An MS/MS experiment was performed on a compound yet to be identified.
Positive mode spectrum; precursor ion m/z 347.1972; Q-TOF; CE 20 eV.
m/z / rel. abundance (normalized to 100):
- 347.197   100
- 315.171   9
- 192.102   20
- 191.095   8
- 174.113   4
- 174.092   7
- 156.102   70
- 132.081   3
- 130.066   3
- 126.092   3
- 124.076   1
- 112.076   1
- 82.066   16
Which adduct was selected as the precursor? [M+H]+
Based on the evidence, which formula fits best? C19H26N2O4
Moieties: carboxylic acid, amide, benzene ring, piperidine
Deduced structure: CON1CCC(CC(=O)N2CCC(CC(=O)O)c3ccccc32)CC1
